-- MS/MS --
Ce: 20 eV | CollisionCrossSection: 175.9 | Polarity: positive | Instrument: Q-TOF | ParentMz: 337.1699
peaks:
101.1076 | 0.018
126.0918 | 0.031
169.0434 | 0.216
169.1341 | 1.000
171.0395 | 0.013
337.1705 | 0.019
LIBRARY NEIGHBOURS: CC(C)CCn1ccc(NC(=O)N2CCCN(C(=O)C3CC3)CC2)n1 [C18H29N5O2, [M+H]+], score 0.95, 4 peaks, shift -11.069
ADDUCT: [M+H]+
CANDIDATE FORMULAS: C16H24N4O2S (+1.9 ppm), C14H26FN2O4P (+3.6 ppm), C12H24N4O7 (-5.6 ppm), C8H20F4N8O2 (-5.7 ppm), C15H28O6S (+5.8 ppm); 43 CHNOPSFCl formulas within 10 ppm
FORMULA: C16H24N4O2S
GROUPS: amide; urea; thiazole
SMILES: CCCc1csc(NC(=O)N2CCCN(C(=O)C3CC3)CC2)n1
